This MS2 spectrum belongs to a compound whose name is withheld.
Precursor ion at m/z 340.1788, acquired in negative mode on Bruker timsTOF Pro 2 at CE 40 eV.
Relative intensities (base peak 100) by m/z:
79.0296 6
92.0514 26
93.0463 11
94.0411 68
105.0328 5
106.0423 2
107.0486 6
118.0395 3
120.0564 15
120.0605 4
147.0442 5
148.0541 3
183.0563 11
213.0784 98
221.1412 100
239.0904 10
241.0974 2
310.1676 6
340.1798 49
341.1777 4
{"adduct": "[M-H]-", "neutral_mass": "341.1852", "formula": "C18H23N5O2", "groups": "amide, tertiary amine, benzene ring, morpholine", "smiles": "c1cc(C(=O)Nc2ccccc2)nnc1NCCN1CCOCC1C"}
